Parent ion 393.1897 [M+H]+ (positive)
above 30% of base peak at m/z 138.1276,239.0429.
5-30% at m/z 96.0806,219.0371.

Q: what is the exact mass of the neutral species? 392.1824. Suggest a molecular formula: C20H23F3N4O. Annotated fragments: 239.0429 C11H6F3N2O+; 219.0371 C11H5F2N2O+; 138.1276 C9H16N+; 96.0806 C6H10N+. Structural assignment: O=C(NCC1CCN(C2CC2)CC1)c1cnn(-c2ccccc2)c1C(F)(F)F. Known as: N-[(1-cyclopropylpiperidin-4-yl)methyl]-1-phenyl-5-(trifluoromethyl)-1H-pyrazole-4-carboxamide. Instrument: Orbitrap ID-X. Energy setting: 60% (normalized).
